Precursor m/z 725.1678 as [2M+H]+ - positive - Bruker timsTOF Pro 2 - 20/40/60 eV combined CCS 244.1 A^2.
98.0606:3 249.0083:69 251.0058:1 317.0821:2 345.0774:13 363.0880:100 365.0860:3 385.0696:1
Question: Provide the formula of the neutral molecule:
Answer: C14H14N6O4S
Question: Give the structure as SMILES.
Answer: CN1CCC(NC(=O)c2ccc3c(c2)S(=O)(=O)Nc2ncnn2-3)C1=O
